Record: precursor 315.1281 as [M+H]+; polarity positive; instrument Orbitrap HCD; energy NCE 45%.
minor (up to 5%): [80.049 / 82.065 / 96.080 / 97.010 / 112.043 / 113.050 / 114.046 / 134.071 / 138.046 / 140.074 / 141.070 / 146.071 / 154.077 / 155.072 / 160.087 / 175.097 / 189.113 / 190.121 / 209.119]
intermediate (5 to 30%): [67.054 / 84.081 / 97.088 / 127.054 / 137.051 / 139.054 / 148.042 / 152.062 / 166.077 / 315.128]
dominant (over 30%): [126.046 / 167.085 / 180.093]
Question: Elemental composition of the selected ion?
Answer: C13H20FN4O2S+
Question: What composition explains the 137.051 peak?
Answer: C7H6FN2+
Question: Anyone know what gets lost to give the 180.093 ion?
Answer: C4H9NO2S
Question: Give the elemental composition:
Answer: C13H19FN4O2S
Question: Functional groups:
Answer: sulfonamide; piperidine; pyrimidine; aryl fluoride
Question: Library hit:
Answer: N-[1-(5-fluoropyrimidin-4-yl)piperidin-3-yl]-N-methylcyclopropanesulfonamide
Question: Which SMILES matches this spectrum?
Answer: CN(C1CCCN(c2ncncc2F)C1)S(=O)(=O)C1CC1
